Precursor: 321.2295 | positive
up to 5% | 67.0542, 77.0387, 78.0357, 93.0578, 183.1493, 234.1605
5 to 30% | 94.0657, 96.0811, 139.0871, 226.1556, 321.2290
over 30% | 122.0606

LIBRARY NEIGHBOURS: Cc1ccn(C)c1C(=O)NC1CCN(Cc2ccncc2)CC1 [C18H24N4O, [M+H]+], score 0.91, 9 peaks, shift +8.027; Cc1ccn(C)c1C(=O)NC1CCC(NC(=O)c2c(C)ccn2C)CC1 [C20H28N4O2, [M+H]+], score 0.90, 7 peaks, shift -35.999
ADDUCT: [M+H]+
CANDIDATE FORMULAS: C14H29FN4O3 (-0.5 ppm), C15H33N2O3P (-2.0 ppm), C17H28N4O2 (+3.1 ppm), C14H32N4O2S (-7.4 ppm); 12 CHNOPSFCl formulas within 10 ppm
FORMULA: C17H28N4O2
RDBE: 6
SMILES: CCCNC(=O)CN1CCC(NC(=O)c2c(C)ccn2C)CC1
NAME: 1,3-dimethyl-N-{1-[(propylcarbamoyl)methyl]piperidin-4-yl}-1H-pyrrole-2-carboxamide
INSTRUMENT: Bruker timsTOF Pro 2
COLLISION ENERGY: stepped 20/40/60 eV
CCS: 183.7
